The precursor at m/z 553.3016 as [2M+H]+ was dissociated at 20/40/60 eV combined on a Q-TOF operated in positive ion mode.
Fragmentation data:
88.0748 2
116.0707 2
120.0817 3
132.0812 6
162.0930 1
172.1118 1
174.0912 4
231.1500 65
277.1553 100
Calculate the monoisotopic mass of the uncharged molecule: 276.1474
Determine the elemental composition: C15H20N2O3
Note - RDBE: 7
Key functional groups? carboxylic acid; amide; tertiary amine; benzene ring
In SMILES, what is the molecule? CCC(C(=O)O)N1CCc2c(cccc2NC(C)=O)C1
